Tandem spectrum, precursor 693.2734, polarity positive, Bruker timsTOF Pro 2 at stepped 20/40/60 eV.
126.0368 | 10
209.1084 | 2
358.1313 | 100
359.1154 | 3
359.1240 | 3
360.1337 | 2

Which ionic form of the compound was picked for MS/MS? [2M+Na]+
Neutral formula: C15H21N5O2S
Structural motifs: ester; methoxy; tertiary amine; piperidine; thiazole
Deduced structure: COC(=O)c1cn(C2CCN(Cc3sc(C)nc3C)CC2)nn1
